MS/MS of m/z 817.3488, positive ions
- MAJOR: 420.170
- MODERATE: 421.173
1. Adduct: [2M+Na]+
2. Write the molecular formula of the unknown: C22H24FN3O3
3. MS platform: Bruker timsTOF Pro 2
4. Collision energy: 20/40/60 eV combined
5. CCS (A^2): 273.7
